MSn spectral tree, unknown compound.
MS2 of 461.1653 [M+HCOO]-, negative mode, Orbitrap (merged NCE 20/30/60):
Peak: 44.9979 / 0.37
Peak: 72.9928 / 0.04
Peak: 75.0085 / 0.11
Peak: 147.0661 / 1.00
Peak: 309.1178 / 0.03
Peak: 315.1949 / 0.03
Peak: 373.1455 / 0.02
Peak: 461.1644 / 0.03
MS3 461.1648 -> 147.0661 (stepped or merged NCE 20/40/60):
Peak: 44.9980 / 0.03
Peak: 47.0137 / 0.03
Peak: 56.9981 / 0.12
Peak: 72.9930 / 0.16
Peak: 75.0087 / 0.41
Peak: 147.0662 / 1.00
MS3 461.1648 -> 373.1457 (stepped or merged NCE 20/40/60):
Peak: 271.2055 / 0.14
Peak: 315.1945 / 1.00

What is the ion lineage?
C20H29O12- -(C14H18O8)-> C6H11O4-
1. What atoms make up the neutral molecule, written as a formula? C19H28O10
2. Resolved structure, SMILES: OC1C(CO)OC(Oc2ccc(COC(=O)C(O)C(C)(O)CC)cc2)C(O)C1O
